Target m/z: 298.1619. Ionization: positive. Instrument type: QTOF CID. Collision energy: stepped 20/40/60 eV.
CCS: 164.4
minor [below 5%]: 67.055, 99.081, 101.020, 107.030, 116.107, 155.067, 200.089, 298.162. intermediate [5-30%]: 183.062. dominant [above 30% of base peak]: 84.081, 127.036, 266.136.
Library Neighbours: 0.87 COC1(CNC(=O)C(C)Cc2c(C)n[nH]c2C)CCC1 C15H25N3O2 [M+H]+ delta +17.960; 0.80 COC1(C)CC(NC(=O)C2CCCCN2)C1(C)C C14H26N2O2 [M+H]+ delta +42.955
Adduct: [M+H]+
Formula: C16H21F2NO2
Precursor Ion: C16H22F2NO2+
Fragments: 266.136 C15H18F2NO+, 127.036 C7H5F2+, 84.081 C5H10N+
Rdbe: 6
Smiles: COCC1CCC1NC(=O)CCCc1cc(F)ccc1F
